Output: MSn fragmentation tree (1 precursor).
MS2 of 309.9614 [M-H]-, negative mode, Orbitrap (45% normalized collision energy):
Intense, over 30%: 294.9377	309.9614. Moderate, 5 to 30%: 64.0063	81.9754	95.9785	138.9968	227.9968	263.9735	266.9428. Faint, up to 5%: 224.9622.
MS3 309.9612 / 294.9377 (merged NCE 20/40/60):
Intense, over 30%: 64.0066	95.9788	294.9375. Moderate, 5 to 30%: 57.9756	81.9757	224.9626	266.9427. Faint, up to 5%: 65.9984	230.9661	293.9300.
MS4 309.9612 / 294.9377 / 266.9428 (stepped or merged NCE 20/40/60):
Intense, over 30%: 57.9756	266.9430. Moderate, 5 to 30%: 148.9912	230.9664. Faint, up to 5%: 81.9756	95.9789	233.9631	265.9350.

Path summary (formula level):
C12H6Cl2N3OS-, minus CH3 gives C11H3Cl2N3OS-, minus CO gives C10H3Cl2N3S-
{"formula": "C12H7Cl2N3OS", "smiles": "CSc1nc(-c2ccc(Cl)cc2Cl)[nH]c(=O)c1C#N"}
